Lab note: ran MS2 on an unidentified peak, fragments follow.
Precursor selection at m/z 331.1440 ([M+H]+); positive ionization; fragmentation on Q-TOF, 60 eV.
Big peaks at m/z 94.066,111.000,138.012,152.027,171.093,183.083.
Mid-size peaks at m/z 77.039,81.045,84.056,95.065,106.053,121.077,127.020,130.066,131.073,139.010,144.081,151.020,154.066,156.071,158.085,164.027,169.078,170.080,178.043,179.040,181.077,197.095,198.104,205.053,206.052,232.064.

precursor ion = C16H20ClN6+
fragments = 111.000 C6H4Cl+, 94.066 C6H8N+, 84.056 C3H6N3+
diagnostic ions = 77.039 = phenyl
formula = C16H19ClN6
rdbe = 10
groups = aniline nitrogen; benzene ring; pyrazole; aryl chloride
smiles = CC(C)c1c(NCc2ncnn2C)cnn1-c1ccccc1Cl
